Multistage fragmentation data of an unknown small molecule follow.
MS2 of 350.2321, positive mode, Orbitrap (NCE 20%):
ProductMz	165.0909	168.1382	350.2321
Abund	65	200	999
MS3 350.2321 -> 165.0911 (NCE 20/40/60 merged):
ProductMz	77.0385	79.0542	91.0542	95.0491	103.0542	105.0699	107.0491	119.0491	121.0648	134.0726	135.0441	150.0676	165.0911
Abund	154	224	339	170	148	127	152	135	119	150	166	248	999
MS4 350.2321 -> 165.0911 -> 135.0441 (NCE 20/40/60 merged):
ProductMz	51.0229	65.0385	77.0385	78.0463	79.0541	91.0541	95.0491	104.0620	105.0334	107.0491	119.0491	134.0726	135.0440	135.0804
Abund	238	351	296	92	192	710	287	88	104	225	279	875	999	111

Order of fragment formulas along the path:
C20H32NO4+ -(C10H19NO2)-> C10H13O2+ -(C2H6)-> C8H7O2+
What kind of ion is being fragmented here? [M+H]+. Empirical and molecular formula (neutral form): C20H31NO4. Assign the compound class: Phenols / Tyrosols and derivatives. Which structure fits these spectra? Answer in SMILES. C1CCCC(N2CCC(O)C2)C1OCCc1ccc(OC)c(OC)c1. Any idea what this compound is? Vernakalant.
